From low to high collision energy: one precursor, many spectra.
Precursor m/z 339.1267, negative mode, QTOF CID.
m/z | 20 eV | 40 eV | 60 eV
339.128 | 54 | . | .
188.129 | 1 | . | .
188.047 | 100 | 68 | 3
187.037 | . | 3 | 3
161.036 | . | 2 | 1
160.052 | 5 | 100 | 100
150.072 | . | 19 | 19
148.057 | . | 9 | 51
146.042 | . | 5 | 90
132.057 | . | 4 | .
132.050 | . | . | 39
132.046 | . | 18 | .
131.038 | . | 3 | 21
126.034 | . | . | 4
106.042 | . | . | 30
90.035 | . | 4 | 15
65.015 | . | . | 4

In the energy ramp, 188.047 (C9H6N3O2-) starts as the base peak and 160.052 (C8H6N3O-) ends as it.
1. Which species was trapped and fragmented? [M-H]-
2. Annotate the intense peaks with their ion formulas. 188.047 C9H6N3O2-; 160.052 C8H6N3O-; 150.072 C9H9FN-; 148.057 C9H7FN-; 146.042 C9H5FN-; 90.035 C6H4N-
3. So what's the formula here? C18H17FN4O2
4. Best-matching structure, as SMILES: c1cc2c(cc1F)N(C(=O)Cc1c(C)[nH]c3ccnn3c1=O)CCC2
5. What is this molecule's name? 6-[2-(7-fluoro-1,2,3,4-tetrahydroquinolin-1-yl)-2-oxoethyl]-5-methyl-4H,7H-pyrazolo[1,5-a]pyrimidin-7-one
